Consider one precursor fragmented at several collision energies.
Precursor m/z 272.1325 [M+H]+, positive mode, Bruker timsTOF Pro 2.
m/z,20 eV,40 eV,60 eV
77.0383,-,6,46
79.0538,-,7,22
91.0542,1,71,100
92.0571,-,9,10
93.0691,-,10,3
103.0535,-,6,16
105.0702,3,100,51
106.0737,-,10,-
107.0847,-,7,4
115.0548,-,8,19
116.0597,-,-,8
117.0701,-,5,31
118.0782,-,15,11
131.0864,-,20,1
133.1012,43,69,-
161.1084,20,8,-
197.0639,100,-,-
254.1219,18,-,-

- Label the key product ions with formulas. 254.1219 C13H20NO2S+; 197.0639 C10H13O2S+; 133.1012 C10H13+; 131.0864 C10H11+; 118.0782 C9H10+; 117.0701 C9H9+; 115.0548 C9H7+; 79.0538 C6H7+
- Proposed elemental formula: C13H21NO3S
- Elucidated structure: CC(O)CNS(=O)(=O)c1ccc(C(C)(C)C)cc1
- Give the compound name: 4-tert-butyl-N-(2-hydroxypropyl)benzene-1-sulfonamide
